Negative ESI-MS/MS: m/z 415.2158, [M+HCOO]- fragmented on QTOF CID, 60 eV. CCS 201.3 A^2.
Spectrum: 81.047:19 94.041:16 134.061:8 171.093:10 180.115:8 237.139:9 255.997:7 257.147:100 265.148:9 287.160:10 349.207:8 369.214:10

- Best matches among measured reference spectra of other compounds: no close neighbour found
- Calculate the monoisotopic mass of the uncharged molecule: 370.2180
- Formula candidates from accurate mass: C18H28F2N4O2 (-1.2 ppm), C18H37ClFO2P (-7.5 ppm), C20H35ClN2S (-9.1 ppm); 46 CHNOPSFCl formulas within 10 ppm
- MolecularFormula: C18H28F2N4O2
- Which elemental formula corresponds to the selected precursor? C19H29F2N4O4-
- Peak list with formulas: 369.214 C18H27F2N4O2-, 257.147 C13H19F2N2O-, 134.061 C8H8NO-
- What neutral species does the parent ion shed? CH2O2 (formic acid from the adduct) to 369.214
- Elucidated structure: Cn1ccnc1C(NC(=O)C1CCN(CC(F)F)CC1)C1CCOCC1
